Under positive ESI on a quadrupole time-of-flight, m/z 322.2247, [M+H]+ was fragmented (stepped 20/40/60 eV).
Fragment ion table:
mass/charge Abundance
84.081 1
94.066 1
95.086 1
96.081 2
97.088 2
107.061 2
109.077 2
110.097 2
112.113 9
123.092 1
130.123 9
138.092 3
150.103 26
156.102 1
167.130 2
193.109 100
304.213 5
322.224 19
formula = C16H27N5O2
name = N-{[2-(dimethylamino)-6-methylpyrimidin-4-yl]methyl}-2-(2-hydroxypropan-2-yl)pyrrolidine-1-carboxamide
smiles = Cc1cc(CNC(=O)N2CCCC2C(C)(C)O)nc(N(C)C)n1
